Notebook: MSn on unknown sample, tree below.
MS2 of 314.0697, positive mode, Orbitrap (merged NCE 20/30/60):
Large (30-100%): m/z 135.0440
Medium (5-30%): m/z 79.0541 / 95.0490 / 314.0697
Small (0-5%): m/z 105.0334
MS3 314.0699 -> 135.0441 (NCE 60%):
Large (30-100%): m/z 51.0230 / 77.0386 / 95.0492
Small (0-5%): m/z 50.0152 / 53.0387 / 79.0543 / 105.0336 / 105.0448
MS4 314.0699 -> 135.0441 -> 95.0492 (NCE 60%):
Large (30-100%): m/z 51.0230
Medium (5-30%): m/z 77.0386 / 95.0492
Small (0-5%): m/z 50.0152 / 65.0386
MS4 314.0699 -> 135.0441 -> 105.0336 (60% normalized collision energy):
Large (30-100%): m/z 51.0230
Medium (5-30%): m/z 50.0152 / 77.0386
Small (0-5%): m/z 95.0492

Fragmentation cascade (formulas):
C16H13ClN3O2+ -(C8H6ClN3)-> C8H7O2+ -(C2O)-> C6H7O+
C16H13ClN3O2+ -(C8H6ClN3)-> C8H7O2+ -(CH2O)-> C7H5O+
Adduct: [M+H]+
Formula: C16H12ClN3O2
Name: MBCQ
Smiles: c12ccc(CNc3ncnc4ccc(Cl)cc34)cc1OCO2
